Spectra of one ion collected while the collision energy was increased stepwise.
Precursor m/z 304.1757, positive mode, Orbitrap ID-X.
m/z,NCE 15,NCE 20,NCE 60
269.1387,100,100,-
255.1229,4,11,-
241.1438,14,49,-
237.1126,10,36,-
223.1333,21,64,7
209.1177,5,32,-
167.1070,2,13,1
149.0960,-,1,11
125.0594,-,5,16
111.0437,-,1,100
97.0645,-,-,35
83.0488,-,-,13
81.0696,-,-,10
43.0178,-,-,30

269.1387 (C14H21O5+) dominates at low energy and 111.0437 (C6H7O2+) at high energy.
Adduct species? [M+NH4]+
Annotate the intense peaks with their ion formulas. 269.1387 C14H21O5+, 255.1229 C13H19O5+, 241.1438 C13H21O4+, 237.1126 C13H17O4+, 223.1333 C13H19O3+, 209.1177 C12H17O3+, 167.1070 C10H15O2+, 149.0960 C10H13O+
Which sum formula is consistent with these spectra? C14H22O6
Chemotaxonomic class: Fatty Acyls / Fatty alcohols
Connectivity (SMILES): CCC(C)(C(=O)CC1C(=O)OC(C)(O)C1C)C(=O)OC
Name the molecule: methyl 2-ethyl-4-[(3R,4R,5S)-5-hydroxy-4,5-dimethyl-2-oxooxolan-3-yl]-2-methyl-3-oxobutanoate
The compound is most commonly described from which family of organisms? Pleosporaceae
